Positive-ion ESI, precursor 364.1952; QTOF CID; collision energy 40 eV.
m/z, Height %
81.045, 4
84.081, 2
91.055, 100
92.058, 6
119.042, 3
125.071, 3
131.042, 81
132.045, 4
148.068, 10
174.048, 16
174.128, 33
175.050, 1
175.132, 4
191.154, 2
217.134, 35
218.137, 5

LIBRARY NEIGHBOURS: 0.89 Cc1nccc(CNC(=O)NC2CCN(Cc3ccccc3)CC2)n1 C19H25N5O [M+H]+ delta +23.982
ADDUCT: [M+H]+
FORMULA: C18H23F2N5O
PRECURSOR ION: C18H24F2N5O+
SMILES: C1CC(NC(=O)NCc2nccn2C(F)F)CN(Cc2ccccc2)C1
